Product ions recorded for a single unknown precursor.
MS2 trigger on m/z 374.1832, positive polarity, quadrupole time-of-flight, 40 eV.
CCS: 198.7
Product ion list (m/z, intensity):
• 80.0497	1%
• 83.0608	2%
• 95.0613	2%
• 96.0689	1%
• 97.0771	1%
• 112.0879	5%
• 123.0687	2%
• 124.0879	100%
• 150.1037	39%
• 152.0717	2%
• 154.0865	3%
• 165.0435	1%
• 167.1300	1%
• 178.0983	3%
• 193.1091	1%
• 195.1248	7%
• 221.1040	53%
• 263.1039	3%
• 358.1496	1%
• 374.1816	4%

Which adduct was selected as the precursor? [M+H]+. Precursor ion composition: C18H24N5O4+. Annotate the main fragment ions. 221.1040 C10H13N4O2+, 195.1248 C9H15N4O+, 150.1037 C8H12N3+, 124.0879 C6H10N3+, 112.0879 C5H10N3+. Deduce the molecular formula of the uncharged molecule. C18H23N5O4. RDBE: 10. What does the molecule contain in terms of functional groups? lactam; methoxy; urea; benzene ring; pyrazole. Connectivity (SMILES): COc1ccc(NC(=O)NC2CCN(c3cc(C)nn3C)C2=O)cc1OC.
